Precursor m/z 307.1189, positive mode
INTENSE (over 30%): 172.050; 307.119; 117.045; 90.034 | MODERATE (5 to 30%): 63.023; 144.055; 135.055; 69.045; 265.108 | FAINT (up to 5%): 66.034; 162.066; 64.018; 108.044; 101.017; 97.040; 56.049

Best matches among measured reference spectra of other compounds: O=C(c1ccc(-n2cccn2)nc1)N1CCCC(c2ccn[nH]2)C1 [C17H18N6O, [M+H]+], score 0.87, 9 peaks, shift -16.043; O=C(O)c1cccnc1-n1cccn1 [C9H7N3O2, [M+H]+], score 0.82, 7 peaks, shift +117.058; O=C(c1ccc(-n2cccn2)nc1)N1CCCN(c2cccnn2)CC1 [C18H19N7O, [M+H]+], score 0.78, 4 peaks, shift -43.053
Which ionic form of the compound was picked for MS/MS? [M+H]+
Monoisotopic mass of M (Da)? 306.1117
Elemental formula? C17H14N4O2
Deduce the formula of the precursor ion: C17H15N4O2+
Assign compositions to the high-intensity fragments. 172.050 C9H6N3O+; 144.055 C8H6N3+; 90.034 C6H4N+; 69.045 C3H5N2+; 63.023 C5H3+
Which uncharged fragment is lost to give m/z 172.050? C8H9NO
Report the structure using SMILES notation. CC(=O)c1cccc(NC(=O)c2ccc(-n3cccn3)nc2)c1
MS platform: Orbitrap ID-X, MSn scans merged into one pseudo-MS2
Collision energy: stepped or merged NCE 20/40/45/60
